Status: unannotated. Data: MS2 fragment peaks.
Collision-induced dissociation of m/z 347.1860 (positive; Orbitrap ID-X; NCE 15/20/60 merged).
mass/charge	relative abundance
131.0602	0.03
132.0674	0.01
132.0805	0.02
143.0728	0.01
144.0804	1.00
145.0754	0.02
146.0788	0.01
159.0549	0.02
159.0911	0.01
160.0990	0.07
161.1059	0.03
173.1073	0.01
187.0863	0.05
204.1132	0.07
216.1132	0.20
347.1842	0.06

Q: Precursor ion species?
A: [M+H]+
Q: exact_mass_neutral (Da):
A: 346.1794
Q: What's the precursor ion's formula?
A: C21H23N4O+
Q: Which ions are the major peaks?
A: 216.1132 C12H14N3O+; 204.1132 C11H14N3O+; 187.0863 C11H11N2O+; 160.0990 C10H12N2+; 144.0804 C10H10N+
Q: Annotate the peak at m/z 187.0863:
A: C11H11N2O+
Q: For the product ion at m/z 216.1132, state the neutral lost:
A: C9H9N
Q: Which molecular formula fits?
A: C21H22N4O
Q: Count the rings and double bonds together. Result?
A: 13
Q: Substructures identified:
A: urea; benzene ring; indole
Q: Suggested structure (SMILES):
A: CCn1cc(NC(=O)NCc2ccc3[nH]c(C)cc3c2)c2ccccc21
